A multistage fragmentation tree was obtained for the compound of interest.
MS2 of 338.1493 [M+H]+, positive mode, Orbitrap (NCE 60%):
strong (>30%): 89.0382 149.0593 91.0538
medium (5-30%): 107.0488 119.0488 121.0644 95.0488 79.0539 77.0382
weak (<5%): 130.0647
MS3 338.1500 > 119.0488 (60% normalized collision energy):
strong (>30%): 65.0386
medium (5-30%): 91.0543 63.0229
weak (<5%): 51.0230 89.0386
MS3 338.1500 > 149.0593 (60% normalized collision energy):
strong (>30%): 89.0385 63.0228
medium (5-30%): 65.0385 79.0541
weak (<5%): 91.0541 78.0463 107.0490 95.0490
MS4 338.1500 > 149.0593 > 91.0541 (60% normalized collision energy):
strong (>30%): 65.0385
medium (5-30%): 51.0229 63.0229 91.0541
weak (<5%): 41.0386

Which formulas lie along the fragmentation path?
C19H20N3O3+ -(C11H13N3O2)-> C8H7O+
C19H20N3O3+ -(C10H11N3O)-> C9H9O2+ -(C2H2O2)-> C7H7+
- Formula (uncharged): C19H19N3O3
- Identify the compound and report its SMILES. c1cc(COC)cc(C(=O)N(C)Cc2nc(=O)c3ccccc3[nH]2)c1
